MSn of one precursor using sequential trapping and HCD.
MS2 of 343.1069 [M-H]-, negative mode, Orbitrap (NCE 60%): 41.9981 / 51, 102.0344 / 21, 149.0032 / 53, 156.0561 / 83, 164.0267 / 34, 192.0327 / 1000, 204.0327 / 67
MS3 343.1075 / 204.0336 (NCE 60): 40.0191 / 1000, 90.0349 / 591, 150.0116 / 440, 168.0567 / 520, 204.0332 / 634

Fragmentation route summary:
C16H16ClN6O-, minus C6H9N3O gives C10H7ClN3-
Q: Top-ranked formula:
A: C16H17ClN6O
Q: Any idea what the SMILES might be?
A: Cc1nn(C)cc1C(=O)NCCc1nc(-c2ccc(Cl)cc2)n[nH]1
